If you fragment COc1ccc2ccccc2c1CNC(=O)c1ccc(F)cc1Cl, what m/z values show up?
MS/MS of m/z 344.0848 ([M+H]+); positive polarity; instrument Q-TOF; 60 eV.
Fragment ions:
115.0548:44 128.0626:13 128.9910:17 141.0705:100 156.0567:3 156.9856:31 171.0811:12
Collision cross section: 183.6
